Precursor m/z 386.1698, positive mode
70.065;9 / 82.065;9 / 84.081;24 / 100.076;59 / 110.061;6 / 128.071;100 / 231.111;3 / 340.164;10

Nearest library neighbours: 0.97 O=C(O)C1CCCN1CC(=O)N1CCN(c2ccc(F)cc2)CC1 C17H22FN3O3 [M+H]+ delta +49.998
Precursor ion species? [M+H]+
What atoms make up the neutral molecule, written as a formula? C18H22F3N3O3
Annotate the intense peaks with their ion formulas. 340.164 C17H21F3N3O+, 231.111 C11H14F3N2+, 128.071 C6H10NO2+, 110.061 C6H8NO+, 100.076 C5H10NO+, 84.081 C5H10N+, 82.065 C5H8N+, 70.065 C4H8N+
How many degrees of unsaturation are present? 8
2D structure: O=C(O)C1CCCN1CC(=O)N1CCN(c2cccc(C(F)(F)F)c2)CC1
MS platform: Bruker timsTOF Pro 2
Collision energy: 40 eV
Collision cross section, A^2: 192.8
